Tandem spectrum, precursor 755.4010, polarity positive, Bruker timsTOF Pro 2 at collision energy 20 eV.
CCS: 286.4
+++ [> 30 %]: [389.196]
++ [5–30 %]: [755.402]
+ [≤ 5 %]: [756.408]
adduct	[2M+Na]+
formula	C21H26N4O2
